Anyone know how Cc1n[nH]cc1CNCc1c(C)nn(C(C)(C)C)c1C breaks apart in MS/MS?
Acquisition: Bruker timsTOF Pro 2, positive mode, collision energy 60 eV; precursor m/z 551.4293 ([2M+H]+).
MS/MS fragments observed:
| m/z | rel. int. |
|---|---|
| 109.077 | 100 |
| 220.156 | 62 |
| 165.138 | 28 |
| 112.088 | 14 |
| 110.074 | 8 |
| 82.065 | 6 |
| 95.062 | 5 |
| 276.221 | 3 |
CCS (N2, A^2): 230.5
